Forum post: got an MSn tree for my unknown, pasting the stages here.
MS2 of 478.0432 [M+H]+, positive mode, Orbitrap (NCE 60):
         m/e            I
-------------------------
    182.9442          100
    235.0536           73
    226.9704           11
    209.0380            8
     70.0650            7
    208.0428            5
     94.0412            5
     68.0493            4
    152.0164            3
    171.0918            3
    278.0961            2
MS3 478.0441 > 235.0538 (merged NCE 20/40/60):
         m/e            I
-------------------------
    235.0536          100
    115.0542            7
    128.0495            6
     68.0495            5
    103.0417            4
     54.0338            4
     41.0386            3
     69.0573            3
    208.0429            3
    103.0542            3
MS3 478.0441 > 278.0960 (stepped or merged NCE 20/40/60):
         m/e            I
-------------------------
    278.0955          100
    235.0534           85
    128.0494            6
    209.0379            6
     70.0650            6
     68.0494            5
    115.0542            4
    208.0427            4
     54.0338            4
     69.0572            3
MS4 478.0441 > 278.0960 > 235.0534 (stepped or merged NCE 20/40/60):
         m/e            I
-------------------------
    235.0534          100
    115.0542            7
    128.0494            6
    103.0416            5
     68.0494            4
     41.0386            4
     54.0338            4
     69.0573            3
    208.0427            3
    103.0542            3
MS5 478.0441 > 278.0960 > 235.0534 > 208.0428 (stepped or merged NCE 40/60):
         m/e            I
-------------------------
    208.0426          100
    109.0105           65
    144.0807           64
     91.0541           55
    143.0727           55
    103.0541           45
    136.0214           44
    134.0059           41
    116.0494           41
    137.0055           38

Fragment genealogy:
C20H21BrN3O4S+ -(C9H10BrNO2)-> C11H11N2O2S+
C20H21BrN3O4S+ -(C7H5BrO2)-> C13H16N3O2S+ -(C2H5N)-> C11H11N2O2S+ -(CHN)-> C10H10NO2S+
{"formula": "C20H20BrN3O4S", "smiles": "O=C(OCCN1CCN(C2=NS(=O)(=O)c3ccccc32)CC1)c1ccccc1Br", "name": "2-[4-(1,1-dioxido-1,2-benzisothiazol-3-yl)-1-piperazinyl]ethyl 2-bromobenzoate"}
